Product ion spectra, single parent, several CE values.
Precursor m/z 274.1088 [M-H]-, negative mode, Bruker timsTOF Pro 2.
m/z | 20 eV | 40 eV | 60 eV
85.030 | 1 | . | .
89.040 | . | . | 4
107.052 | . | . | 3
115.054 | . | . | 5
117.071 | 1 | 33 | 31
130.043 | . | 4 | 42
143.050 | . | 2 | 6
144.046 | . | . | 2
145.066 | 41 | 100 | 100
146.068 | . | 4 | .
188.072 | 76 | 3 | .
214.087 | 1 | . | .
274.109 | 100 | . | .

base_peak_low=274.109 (C15H16NO4-); base_peak_high=145.066 (C10H9O-)
1. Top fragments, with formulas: 188.072 C11H10NO2-, 145.066 C10H9O-, 130.043 C9H6O-, 117.071 C9H9-
2. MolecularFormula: C15H17NO4
3. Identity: (3S)-3-[(6-methyl-2H-chromen-3-yl)formamido]butanoic acid
4. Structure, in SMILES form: Cc1ccc2c(c1)C=C(C(=O)NC(C)CC(=O)O)CO2
